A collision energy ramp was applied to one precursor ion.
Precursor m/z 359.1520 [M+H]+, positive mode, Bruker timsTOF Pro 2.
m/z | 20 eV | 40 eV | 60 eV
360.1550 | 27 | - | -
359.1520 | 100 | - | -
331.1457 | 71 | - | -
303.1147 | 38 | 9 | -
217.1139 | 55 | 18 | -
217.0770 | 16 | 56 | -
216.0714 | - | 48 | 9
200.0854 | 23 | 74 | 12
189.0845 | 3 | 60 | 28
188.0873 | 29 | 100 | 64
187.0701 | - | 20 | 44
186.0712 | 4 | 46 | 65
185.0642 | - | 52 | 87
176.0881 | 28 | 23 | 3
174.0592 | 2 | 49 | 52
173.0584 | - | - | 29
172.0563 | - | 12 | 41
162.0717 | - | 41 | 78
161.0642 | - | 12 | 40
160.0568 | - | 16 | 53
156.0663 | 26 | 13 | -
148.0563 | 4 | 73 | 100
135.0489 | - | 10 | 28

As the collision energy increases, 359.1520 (C18H20FN4O3+) gives way to 148.0563 (C9H7FN+) as the dominant ion.
Q: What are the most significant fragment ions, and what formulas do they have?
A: 188.0873 C12H11FN+; 186.0712 C12H9FN+; 176.0881 C11H11FN+; 172.0563 C11H7FN+; 162.0717 C10H9FN+; 161.0642 C10H8FN+; 160.0568 C10H7FN+; 148.0563 C9H7FN+
Q: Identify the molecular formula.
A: C18H19FN4O3
Q: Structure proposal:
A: O=C(c1cn(C2COCC2O)nn1)N1CC2(CCC2)c2c(F)cccc21
